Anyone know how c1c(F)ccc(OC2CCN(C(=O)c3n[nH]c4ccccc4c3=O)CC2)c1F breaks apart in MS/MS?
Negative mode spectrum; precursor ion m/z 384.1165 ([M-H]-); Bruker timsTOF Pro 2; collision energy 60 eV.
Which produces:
89.003:16 109.009:12 116.038:3 129.015:100 145.040:10 200.046:5 254.093:4
